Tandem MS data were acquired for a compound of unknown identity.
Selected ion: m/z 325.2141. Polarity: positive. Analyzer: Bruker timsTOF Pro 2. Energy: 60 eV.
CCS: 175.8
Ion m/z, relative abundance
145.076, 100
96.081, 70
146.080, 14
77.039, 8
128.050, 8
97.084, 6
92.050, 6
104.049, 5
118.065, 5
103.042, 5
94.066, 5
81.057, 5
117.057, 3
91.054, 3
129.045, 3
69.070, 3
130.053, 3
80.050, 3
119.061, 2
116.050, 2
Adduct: [M+H]+
Neutral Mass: 324.2062
Diagnostic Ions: 77.039 = phenyl
Formula: C18H24N6
Rdbe: 10
Smiles: Cc1nc(C)n(CC2CCCN2Cc2nc3ccccc3n2C)n1
